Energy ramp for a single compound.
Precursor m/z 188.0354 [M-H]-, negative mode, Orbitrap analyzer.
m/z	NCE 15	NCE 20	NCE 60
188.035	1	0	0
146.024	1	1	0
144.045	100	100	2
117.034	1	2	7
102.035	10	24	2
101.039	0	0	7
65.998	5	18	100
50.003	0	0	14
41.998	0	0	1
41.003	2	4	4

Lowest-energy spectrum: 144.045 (C9H6NO-) on top. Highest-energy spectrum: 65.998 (C3NO-) on top.
Best-fit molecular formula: C10H7NO3
Molecular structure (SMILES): O=C(O)c1cnoc1-c1ccccc1
Name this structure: 5-Phenylisoxazole-4-carboxylic acid
